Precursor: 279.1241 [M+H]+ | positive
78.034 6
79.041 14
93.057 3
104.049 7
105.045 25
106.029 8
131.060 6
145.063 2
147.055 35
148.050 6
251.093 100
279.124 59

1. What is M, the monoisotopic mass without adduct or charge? 278.1168
2. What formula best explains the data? C16H14N4O
3. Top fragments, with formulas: 251.093 C14H11N4O+; 105.045 C6H5N2+; 79.041 C5H5N+
4. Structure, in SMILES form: c1cc(-c2nc(C3(c4ccncc4)CCC3)no2)ccn1
5. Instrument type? Orbitrap ID-X
6. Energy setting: NCE 20/30/60 merged
